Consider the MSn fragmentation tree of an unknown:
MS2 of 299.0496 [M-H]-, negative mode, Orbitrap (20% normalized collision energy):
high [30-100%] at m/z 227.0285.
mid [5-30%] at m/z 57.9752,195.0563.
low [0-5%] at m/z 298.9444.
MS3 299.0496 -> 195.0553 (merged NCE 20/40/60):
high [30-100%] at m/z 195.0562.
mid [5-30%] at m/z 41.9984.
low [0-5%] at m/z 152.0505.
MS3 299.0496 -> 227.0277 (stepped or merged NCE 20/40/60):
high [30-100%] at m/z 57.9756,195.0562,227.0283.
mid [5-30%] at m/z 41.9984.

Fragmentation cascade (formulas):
C15H11N2O3S- -(C3H4O2S)-> C12H7N2O-
C15H11N2O3S- -(C3H4O2)-> C12H7N2OS-
{"formula": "C15H12N2O3S", "smiles": "c1c(-c2nnc(SCCC(=O)O)o2)ccc2ccccc12"}
